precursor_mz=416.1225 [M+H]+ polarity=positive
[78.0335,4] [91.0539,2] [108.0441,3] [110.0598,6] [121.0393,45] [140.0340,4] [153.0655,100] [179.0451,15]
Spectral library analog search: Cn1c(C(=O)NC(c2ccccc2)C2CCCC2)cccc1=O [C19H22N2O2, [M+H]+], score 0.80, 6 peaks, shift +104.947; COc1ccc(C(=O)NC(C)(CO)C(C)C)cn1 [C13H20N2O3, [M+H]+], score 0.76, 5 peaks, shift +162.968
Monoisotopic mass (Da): 415.1144
Formulas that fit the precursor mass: C16H19F6N3OS (-0.2 ppm), C17H18N7O4P (-1.4 ppm), C21H16F3N3O3 (+2.0 ppm), C16H27Cl2NO7 (-3.0 ppm); 103 CHNOPSFCl formulas within 5 ppm
Elemental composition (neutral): C21H16F3N3O3
Proposed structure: COc1ccncc1C(=O)NC(=O)Nc1ccc(-c2ccccc2)c(C(F)(F)F)c1
Structure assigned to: S1P1 Agonist III
Which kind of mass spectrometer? Orbitrap ID-X
Collision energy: merged NCE 20/30/60
